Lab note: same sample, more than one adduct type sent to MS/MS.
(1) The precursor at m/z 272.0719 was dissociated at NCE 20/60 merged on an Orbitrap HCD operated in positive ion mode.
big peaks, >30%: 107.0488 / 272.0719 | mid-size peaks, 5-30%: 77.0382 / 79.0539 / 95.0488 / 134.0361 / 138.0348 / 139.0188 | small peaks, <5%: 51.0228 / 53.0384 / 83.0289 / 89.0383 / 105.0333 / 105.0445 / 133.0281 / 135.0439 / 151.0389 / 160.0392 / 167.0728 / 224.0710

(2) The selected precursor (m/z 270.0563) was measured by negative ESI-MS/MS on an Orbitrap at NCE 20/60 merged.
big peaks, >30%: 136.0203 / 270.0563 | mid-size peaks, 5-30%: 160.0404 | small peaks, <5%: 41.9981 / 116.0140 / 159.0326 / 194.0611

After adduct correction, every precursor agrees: 271.0646 from 272.0719 as [M+H]+, 271.0636 from 270.0563 as [M-H]-.
FORMULA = C15H10FNO3
FRAGMENTS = from the [M+H]+ precursor, 95.0488 C6H7O+; 77.0382 C6H5+
CLASS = Oxazoles
SMILES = C=Cc1cc(O)cc2nc(-c3ccc(O)c(F)c3)oc12
NAME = Prinaberel
